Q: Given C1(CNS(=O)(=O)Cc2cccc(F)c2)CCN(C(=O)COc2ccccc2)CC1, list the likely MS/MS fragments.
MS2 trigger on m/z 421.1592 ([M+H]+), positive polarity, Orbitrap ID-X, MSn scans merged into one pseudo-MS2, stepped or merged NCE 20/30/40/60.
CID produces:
(57.013 194) (59.029 55) (63.023 88) [C5H3+] (79.054 36) [C6H7+] (83.029 413) (89.038 33) [C7H5+] (95.049 26) [C6H7O+] (96.080 185) [C6H10N+] (98.096 244) [C6H12N+] (107.049 51) [C7H7O+] (109.045 1000) [C7H6F+] (110.096 36) [C7H12N+] (204.138 24) [C13H18NO+] (215.087 36) (232.133 28) [C14H18NO2+] (299.123 49) [C14H20FN2O2S+] (312.176 134) (340.170 64) (357.197 72) (421.159 622) [C21H26FN2O4S+]
